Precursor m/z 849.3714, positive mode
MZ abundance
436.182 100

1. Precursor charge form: [2M+Na]+
2. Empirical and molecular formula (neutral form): C23H25F2N3O2
3. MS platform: Bruker timsTOF Pro 2
4. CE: 60 eV
5. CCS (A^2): 278.2
